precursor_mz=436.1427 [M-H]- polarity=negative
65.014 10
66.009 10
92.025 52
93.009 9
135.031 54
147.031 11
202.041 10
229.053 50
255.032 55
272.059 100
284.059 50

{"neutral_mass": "437.1499", "candidate_formulas": "C22H20FN5O4 (+0.1 ppm), C15H26ClFN7O3P (-1.7 ppm), C11H29Cl2N9O3S (+2.0 ppm), C25H19F4N3 (-3.5 ppm), C13H28FN3O10S (+4.7 ppm); 97 CHNOPSFCl formulas within 5 ppm", "formula": "C22H20FN5O4", "smiles": "O=c1c2cnc(NCCc3ccc(OC)c(OC)c3)nc2[nH]c(=O)n1-c1cccc(F)c1", "instrument": "Orbitrap ID-X", "collision_energy": "NCE 60"}
